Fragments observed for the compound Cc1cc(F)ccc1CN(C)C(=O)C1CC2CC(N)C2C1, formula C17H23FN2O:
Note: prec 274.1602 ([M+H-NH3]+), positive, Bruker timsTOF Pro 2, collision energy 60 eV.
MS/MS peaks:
75.023;2 77.039;55 95.029;5 97.045;15 101.039;7 102.047;4 103.055;50 121.045;7 123.061;100
